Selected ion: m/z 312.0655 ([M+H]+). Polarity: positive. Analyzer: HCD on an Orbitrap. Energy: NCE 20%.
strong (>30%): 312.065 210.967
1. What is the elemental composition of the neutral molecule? C13H9N7OS
2. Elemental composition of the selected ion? C13H10N7OS+
